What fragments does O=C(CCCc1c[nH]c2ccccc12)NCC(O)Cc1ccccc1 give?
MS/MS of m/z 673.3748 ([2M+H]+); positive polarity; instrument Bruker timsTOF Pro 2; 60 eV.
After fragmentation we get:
masses: [186.093,117.072,134.096,158.096,198.188]
heights: [100,27,12,12,7]
ann: ["C12H12NO+","C9H9+","C9H12N+","C11H12N+",null]
